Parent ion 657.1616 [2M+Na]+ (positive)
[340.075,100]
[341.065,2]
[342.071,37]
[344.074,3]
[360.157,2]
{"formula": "C14H20ClNO3S", "instrument": "Bruker timsTOF Pro 2", "collision_energy": "40 eV", "ccs": "257.9"}
